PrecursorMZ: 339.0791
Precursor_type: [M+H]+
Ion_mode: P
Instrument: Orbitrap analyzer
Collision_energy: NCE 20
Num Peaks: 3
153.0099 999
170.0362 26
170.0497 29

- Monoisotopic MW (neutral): 338.0717
- Anyone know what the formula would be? C13H15ClN6OS
- Major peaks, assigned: 153.0099 C8H6ClO+
- Rings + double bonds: 9
- Compound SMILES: C(=S)(NC(=O)c1ccc(C)cc1Cl)Nc1nnn(CCC)n1
